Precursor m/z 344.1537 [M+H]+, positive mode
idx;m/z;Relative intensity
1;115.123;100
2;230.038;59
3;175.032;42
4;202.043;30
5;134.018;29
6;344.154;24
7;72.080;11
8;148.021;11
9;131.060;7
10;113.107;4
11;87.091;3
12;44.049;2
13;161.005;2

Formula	C17H21N5OS
Smiles	CCN1CCN(C(c2ccccc2)c2sc3ncnn3c2O)CC1
Instrument	Orbitrap ID-X
Collision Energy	NCE 20/30/60 merged
